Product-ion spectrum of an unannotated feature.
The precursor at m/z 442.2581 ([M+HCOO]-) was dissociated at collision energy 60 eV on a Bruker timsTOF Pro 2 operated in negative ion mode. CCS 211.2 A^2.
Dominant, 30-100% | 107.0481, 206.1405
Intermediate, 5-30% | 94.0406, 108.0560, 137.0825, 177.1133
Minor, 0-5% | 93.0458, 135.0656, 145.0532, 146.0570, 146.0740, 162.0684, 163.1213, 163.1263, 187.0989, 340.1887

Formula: C21H31N7O
Smiles: C(c1nccc(N)n1)N(C)C1CCN(C(=O)c2cnn(C(C)CC)c2C2CC2)C1
